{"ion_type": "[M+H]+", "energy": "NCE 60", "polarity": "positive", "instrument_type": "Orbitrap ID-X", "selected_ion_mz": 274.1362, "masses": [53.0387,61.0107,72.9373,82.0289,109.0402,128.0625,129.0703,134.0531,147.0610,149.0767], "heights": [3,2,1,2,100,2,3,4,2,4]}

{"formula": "C15H16FN3O", "smiles": "Cn1cc(C(=O)N2CCCC2c2cccc(F)c2)cn1"}
